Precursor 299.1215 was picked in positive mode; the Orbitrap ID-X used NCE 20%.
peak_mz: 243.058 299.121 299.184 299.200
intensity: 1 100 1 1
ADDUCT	[M+H]+
NEUTRAL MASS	298.1140
CANDIDATE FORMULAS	C17H18N2OS (+0.8 ppm), C12H21F2O4P (-1.1 ppm), C14H16F6 (-4.7 ppm); 16 CHNOPSFCl formulas within 5 ppm
FORMULA	C17H18N2OS
